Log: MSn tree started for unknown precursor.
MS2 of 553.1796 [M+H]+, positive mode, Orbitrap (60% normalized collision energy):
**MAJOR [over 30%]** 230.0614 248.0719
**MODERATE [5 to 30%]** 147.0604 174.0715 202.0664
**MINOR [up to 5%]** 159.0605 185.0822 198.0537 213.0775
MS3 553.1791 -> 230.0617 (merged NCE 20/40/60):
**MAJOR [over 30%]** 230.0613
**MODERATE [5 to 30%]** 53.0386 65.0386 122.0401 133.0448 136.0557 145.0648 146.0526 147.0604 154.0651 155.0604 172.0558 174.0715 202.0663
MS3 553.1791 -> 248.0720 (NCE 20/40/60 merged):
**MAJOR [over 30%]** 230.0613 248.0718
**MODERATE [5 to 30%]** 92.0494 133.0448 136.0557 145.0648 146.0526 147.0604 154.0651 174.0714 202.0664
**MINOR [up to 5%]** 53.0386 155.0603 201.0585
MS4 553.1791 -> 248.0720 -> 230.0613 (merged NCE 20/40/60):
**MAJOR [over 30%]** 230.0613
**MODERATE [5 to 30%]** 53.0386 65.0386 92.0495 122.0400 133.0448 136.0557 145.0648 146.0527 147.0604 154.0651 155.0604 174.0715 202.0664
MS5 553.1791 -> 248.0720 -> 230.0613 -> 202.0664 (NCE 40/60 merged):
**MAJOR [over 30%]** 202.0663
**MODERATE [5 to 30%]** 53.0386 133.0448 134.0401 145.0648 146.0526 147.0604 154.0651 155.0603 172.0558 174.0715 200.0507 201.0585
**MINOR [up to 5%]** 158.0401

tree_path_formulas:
C30H23F2N6O3+ -(C17H14FN5O)-> C13H9FNO2+
What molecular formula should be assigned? C30H22F2N6O3. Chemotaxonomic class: Anilides. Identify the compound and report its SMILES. c1cc(F)ccc1-n1c(C)ccc(C(=O)Nc2ccc(Oc3cc4cnn(C)c4cc3-c3cn[nH]c3)c(F)c2)c1=O. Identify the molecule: Merestinib.
